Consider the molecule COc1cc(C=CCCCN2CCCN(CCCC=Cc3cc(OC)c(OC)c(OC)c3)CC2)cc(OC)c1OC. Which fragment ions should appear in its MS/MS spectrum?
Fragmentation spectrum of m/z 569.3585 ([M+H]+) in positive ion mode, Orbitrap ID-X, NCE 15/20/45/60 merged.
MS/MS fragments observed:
44.0496 ... 3 (C2H6N+)
58.0651 ... 8 (C3H8N+)
70.0651 ... 6 (C4H8N+)
72.0807 ... 28 (C4H10N+)
82.0651 ... 4 (C5H8N+)
84.0808 ... 16 (C5H10N+)
96.0808 ... 3 (C6H10N+)
133.0648 ... 6 (C9H9O+)
147.0805 ... 3 (C10H11O+)
151.0754 ... 5 (C9H11O2+)
161.0598 ... 22 (C10H9O2+)
166.0625 ... 6 (C9H10O3+)
175.0756 ... 6 (C11H11O2+)
176.0834 ... 100 (C11H12O2+)
177.0548 ... 3 (C10H9O3+)
177.0913 ... 6 (C11H13O2+)
181.0861 ... 38 (C10H13O3+)
192.0784 ... 7 (C11H12O3+)
207.1018 ... 20 (C12H15O3+)
569.3590 ... 36 (C33H49N2O6+)
